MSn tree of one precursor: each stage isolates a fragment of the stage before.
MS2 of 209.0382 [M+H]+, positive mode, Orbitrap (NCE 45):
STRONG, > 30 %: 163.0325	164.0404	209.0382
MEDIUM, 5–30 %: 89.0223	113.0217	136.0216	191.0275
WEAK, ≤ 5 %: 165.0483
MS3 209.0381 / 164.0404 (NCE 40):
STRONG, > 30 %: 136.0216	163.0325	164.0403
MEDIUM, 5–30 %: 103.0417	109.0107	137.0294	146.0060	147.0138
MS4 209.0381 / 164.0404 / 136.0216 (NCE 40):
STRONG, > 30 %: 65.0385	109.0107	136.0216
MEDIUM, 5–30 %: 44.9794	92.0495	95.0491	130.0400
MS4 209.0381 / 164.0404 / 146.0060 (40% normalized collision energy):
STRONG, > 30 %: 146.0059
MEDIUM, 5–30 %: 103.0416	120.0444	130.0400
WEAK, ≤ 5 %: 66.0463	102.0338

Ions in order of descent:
C9H9N2O2S+, minus CHO2 gives C8H8N2S+, minus CH2N gives C7H6NS+
C9H9N2O2S+, minus CHO2 gives C8H8N2S+, minus H4N gives C8H4NS+
Formula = C9H8N2O2S
Smiles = Nc1nc2ccc(CC(=O)O)cc2s1
